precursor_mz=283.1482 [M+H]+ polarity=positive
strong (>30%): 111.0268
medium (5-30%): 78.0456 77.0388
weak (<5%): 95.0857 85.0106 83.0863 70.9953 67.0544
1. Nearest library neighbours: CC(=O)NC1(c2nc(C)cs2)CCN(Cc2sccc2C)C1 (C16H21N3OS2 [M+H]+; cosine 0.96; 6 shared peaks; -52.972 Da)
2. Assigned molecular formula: C14H22N2O2S
3. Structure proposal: Cc1ccsc1CNC(=O)NC(C)C1CCOCC1
4. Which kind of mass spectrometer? Bruker timsTOF Pro 2
5. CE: 60 eV
